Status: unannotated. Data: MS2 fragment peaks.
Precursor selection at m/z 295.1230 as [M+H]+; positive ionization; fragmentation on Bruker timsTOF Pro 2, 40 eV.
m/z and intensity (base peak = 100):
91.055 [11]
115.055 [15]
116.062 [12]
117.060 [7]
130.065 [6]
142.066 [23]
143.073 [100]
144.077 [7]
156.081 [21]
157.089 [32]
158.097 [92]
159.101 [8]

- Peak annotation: 91.055 C7H7+
- What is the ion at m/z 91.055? C7H7+
- Which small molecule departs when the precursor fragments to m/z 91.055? C6H12N4O2S
- Which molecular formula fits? C13H18N4O2S
- What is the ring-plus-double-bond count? 7
- Proper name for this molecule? N-{[1-(2,6-dimethylphenyl)-1H-1,2,3-triazol-4-yl]methyl}ethane-1-sulfonamide
- Assigned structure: CCS(=O)(=O)NCc1cn(-c2c(C)cccc2C)nn1
